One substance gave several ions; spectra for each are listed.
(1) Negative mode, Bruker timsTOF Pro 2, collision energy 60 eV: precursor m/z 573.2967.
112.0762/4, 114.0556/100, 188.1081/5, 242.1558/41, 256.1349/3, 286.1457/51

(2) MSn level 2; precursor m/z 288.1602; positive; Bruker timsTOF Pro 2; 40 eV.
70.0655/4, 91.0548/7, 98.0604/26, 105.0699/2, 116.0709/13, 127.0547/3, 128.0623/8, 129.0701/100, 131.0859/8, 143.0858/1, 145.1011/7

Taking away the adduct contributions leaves 287.1520 from 573.2967 as [2M-H]-; 287.1529 from 288.1602 as [M+H]+.
Molecular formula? C17H21NO3
Which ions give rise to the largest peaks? from the [2M-H]- precursor, 286.1457 C17H20NO3-; 242.1558 C16H20NO-; 188.1081 C12H14NO-; 114.0556 C5H8NO2-; 112.0762 C6H10NO-
Identify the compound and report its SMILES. O=C(O)C1CCN(C(=O)CC2CCc3ccccc3C2)C1
